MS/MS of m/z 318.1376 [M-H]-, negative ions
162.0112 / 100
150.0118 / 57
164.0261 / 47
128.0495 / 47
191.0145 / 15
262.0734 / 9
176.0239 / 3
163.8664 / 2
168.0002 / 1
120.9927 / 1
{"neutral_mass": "319.1451", "formula": "C17H22ClN3O", "smiles": "CN(C)C1CCCC1NC(=O)Cc1c[nH]c2ccc(Cl)cc12", "instrument": "Bruker timsTOF Pro 2", "collision_energy": "60 eV", "ccs": "187.8"}
